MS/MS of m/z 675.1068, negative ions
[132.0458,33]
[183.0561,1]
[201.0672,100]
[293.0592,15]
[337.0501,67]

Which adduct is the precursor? [2M-H]-
exact_mass_neutral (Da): 338.0573
Formula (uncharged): C14H14N2O6S
Write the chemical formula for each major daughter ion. 337.0501 C14H13N2O6S-, 201.0672 C11H9N2O2-, 132.0458 C8H6NO-
SMILES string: Cc1ccc2oc(C(=O)N3CCS(=O)(=O)CC3C(=O)O)cc2n1
Instrument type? Bruker timsTOF Pro 2
Energy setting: 20/40/60 eV combined
Collision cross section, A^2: 238.1
